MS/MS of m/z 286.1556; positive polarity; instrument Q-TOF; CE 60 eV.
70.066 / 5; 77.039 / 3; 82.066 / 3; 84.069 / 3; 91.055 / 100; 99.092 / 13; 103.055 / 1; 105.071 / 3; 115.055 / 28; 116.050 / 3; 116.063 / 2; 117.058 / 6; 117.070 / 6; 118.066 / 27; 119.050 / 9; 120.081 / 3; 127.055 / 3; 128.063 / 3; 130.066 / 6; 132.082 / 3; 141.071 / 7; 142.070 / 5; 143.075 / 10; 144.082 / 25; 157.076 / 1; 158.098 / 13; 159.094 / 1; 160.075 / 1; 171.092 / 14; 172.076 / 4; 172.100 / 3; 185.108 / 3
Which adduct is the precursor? [M+H]+
Candidate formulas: C7H21FN7O2P (+1.7 ppm), C16H19N3O2 (+2.1 ppm), C11H20ClN7 (+5.1 ppm), C10H21F2N3O4 (-5.9 ppm), C11H25FNO4P (-7.7 ppm); 21 CHNOPSFCl formulas within 10 ppm
Elemental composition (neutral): C16H19N3O2
Q: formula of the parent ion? C16H20N3O2+
What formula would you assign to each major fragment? 171.092 C11H11N2+, 144.082 C10H10N+, 143.075 C10H9N+, 130.066 C9H8N+, 118.066 C8H8N+, 117.058 C8H7N+, 99.092 C5H11N2+, 91.055 C7H7+
Q: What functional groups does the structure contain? lactam; tertiary amine; benzene ring; piperazine
SMILES: Cc1ccc(-c2cc(CN3CCNC(=O)C3C)on2)cc1
Annotated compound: 3-methyl-4-{[3-(4-methylphenyl)-1,2-oxazol-5-yl]methyl}piperazin-2-one
